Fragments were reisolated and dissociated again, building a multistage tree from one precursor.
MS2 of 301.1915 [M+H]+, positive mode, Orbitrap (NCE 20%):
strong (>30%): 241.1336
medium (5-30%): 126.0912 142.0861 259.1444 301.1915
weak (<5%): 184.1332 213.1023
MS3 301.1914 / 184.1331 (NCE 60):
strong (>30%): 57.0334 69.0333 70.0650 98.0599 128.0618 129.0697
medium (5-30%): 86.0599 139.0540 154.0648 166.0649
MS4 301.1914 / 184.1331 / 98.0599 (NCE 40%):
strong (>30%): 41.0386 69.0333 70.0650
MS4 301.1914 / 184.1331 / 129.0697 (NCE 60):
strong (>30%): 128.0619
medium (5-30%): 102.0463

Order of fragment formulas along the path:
C18H25N2O2+, minus C8H7N gives C10H18NO2+, minus C5H10O gives C5H8NO+
C18H25N2O2+, minus C8H7N gives C10H18NO2+, minus H9NO2 gives C10H9+
FORMULA: C18H24N2O2
SMILES: CC(C)OCCCN1C(=O)CCC1c1c[nH]c2ccccc12
